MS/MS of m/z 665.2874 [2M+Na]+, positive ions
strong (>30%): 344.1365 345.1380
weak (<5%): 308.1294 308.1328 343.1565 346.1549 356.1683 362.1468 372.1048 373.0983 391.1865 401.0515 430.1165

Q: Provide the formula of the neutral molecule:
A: C19H19N3O2
Q: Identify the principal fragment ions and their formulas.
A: 344.1365 C19H19N3NaO2+
Q: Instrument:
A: Bruker timsTOF Pro 2
Q: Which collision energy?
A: 20 eV
Q: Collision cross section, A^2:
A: 253.9
